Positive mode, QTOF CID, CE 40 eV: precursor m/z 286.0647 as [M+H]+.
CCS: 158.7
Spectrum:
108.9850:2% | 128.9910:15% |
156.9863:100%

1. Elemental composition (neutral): C13H13ClFNO3
2. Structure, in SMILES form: CC1(C(=O)O)CCN(C(=O)c2ccc(Cl)cc2F)C1
